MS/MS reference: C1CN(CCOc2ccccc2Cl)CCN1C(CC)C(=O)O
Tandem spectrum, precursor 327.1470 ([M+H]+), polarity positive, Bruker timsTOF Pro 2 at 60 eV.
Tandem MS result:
(82.0661; 14) "C5H8N+"
(84.0689; 15) "C4H8N2+"
(84.0812; 29) "C5H10N+"
(85.0765; 13) "C4H9N2+"
(91.0547; 45) "C7H7+"
(97.0764; 100) "C5H9N2+"
(98.0971; 65) "C6H12N+"
(99.0918; 44) "C5H11N2+"
(102.0913; 18) "C5H12NO+"
(110.9984; 13) "C6H4Cl+"
(125.1076; 50) "C7H13N2+"
(127.1236; 29) "C7H15N2+"
